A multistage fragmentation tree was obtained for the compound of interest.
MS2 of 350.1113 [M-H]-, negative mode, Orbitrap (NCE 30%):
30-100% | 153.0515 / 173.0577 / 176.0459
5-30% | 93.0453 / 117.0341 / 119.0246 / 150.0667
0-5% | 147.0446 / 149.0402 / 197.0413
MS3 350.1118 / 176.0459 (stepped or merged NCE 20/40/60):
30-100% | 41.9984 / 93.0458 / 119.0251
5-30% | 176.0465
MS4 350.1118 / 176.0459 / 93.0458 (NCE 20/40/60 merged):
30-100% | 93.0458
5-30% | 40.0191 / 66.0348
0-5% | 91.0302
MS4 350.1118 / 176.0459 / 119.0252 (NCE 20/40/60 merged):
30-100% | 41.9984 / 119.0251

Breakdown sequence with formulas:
C17H15F3N3O2-, minus C9H9F3 gives C8H6N3O2-, minus C3HNO2 gives C5H5N2-
C17H15F3N3O2-, minus C9H9F3 gives C8H6N3O2-, minus C2H3NO gives C6H3N2O-
formula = C17H16F3N3O2
smiles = CNC(=O)c1ccc(NC(=O)C(C)c2ccc(C(F)(F)F)cc2)nc1
